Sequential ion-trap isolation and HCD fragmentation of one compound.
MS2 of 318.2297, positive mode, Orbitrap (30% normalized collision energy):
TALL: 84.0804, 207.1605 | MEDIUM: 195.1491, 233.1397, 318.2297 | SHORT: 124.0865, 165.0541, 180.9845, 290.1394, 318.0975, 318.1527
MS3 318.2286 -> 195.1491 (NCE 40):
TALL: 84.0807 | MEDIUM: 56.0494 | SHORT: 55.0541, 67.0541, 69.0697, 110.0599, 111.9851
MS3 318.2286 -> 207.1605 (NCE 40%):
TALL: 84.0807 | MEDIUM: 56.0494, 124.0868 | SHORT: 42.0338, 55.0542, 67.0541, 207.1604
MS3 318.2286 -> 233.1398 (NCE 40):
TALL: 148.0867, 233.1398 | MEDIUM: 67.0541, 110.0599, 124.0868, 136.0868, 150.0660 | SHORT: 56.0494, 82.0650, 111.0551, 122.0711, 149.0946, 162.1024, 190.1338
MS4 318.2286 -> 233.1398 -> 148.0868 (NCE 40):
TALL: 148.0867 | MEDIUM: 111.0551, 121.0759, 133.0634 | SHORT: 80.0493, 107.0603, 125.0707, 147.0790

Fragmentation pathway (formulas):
C17H28N5O+ -(C6H9N3)-> C11H19N2O+
C17H28N5O+ -(C6H9NO)-> C11H19N4+
C17H28N5O+ -(C5H11N)-> C12H17N4O+ -(C4H7NO)-> C8H10N3+
Adduct	[M+H]+
Formula	C17H27N5O
Smiles	C1CCCC1NC(=O)N1CCCC(N(C)c2ncc(C)cn2)C1
Name	N-cyclopentyl-3-[methyl(5-methylpyrimidin-2-yl)amino]piperidine-1-carboxamide
